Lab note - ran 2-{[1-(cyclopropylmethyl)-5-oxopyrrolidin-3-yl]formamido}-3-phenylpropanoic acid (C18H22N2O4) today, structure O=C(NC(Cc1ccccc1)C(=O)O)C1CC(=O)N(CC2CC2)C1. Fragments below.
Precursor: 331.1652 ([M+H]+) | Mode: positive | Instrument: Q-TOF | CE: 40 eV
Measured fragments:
84.0452;0.10 = C4H6NO+
84.0814;0.25 = C5H10N+
91.0546;0.06 = C7H7+
103.0550;0.13 = C8H7+
120.0813;1.00 = C8H10N+
132.0816;0.07 = C9H10N+
138.0919;0.07 = C8H12NO+
174.0923;0.10 = C11H12NO+
186.0922;0.06 = C12H12NO+
196.0771;0.05 = C13H10NO+
202.0870;0.18 = C12H12NO2+
214.0867;0.25 = C13H12NO2+
